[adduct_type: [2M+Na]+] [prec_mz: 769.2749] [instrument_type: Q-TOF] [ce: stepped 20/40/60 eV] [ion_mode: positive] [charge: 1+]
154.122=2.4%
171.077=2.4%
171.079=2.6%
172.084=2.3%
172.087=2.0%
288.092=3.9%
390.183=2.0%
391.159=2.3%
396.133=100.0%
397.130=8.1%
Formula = C22H19N3O3
Smiles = COc1ccc2cc(CN(C)C(=O)c3cc(-c4cccnc4)on3)ccc2c1
